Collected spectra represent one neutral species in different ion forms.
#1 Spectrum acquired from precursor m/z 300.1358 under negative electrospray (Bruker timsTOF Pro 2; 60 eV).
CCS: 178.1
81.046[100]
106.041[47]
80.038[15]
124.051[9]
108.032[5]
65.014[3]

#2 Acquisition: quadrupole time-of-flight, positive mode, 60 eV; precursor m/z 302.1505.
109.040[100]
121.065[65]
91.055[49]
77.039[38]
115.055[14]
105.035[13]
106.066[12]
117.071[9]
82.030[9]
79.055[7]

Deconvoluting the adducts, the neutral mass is 301.1431 from 300.1358 as [M-H]-, 301.1432 from 302.1505 as [M+H]+.
1. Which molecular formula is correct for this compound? C16H19N3O3
2. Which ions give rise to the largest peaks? from the [M-H]- precursor, 124.051 C5H6N3O-; 108.032 C5H4N2O-; 106.041 C5H4N3-; 81.046 C4H5N2-; 80.038 C4H4N2-
3. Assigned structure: c1(C(NC(=O)c2cn[nH]c2C)C(C)C(=O)OC)ccccc1
